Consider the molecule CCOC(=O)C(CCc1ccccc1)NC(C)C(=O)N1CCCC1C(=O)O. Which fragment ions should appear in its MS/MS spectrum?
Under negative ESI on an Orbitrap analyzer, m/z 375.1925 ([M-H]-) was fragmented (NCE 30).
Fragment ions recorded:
375.1914 | 16;
301.1542 | 5;
267.1489 | 2;
257.1651 | 3;
186.0914 | 14;
183.0765 | 5;
181.0973 | 4;
170.0813 | 12;
158.0964 | 3;
126.0917 | 77;
114.0554 | 100;
91.0547 | 20
